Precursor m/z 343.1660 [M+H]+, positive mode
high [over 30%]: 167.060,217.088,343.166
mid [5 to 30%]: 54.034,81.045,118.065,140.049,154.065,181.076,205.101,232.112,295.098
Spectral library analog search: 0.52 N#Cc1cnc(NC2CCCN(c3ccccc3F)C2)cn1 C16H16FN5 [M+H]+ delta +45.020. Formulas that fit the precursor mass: C11H24ClFN6O3 (+1.4 ppm), C20H18N6 (-1.7 ppm), C15H26F3O3P (+4.6 ppm), C14H23ClN6O2 (+4.7 ppm); 27 CHNOPSFCl formulas within 5 ppm. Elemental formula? C20H18N6. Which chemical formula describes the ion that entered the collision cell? C20H19N6+. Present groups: benzene ring. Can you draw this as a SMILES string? Nc1nnc(N)c2nc(-c3ccc(C)cc3)c(-c3ccc(C)cc3)nc12. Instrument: Orbitrap ID-X. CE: NCE 60.
